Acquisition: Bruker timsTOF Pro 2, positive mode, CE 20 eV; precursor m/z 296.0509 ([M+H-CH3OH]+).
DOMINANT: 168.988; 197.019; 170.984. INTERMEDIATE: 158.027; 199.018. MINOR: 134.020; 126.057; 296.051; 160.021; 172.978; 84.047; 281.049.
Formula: C15H18ClNO3S
Fragments: 197.019 C10H10ClS+, 168.988 C8H6ClS+, 158.027 C6H8NO2S+
Smiles: COC(=O)CCC(=O)N1CCSCC1c1ccc(Cl)cc1
